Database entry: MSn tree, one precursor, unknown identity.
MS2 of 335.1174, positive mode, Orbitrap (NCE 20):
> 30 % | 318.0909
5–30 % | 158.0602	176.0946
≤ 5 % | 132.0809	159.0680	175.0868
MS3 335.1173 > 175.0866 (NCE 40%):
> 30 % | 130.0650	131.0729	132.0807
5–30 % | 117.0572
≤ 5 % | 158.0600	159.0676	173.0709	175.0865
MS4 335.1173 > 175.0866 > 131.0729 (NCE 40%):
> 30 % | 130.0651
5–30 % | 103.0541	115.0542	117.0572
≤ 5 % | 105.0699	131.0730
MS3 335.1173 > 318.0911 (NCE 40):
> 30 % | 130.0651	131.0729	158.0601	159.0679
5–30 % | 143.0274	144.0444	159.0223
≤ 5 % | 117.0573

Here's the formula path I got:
C15H19N4O3S+ -(C5H8N2O2S)-> C10H11N2O+ -(CH2NO)-> C9H9N+
C15H19N4O3S+ -(H3N)-> C15H16N3O3S+
{"adduct": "[M+H]+", "formula": "C15H18N4O3S", "smiles": "CCn1cc(S(=O)(=O)N2CCCc3c(C(N)=O)cccc32)cn1"}
